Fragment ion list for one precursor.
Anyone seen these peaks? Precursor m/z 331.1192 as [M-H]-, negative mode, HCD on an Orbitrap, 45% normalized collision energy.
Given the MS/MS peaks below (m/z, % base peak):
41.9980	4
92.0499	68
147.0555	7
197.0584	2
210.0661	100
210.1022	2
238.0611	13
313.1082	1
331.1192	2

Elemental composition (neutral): C19H16N4O2
Predicted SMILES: Cc1ccc2ncc3c(=O)n(CC(=O)Nc4ccccc4)[nH]c3c2c1
Annotated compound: 2-{8-METHYL-3-OXO-2H,3H,5H-PYRAZOLO[4,3-C]QUINOLIN-2-YL}-N-PHENYLACETAMIDE
